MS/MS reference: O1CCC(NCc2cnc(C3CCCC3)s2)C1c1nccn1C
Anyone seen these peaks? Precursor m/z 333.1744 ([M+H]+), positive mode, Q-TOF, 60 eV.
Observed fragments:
{"peaks": [[70.9953, 10], [77.0387, 15], [79.0544, 18], [88.0218, 5], [98.0062, 100, "C4H4NS+"], [100.0213, 9, "C4H6NS+"], [105.0703, 6], [115.0547, 6], [116.0621, 5], [124.0219, 19, "C6H6NS+"], [132.0813, 15], [134.0185, 5, "C8H6S+"]]}
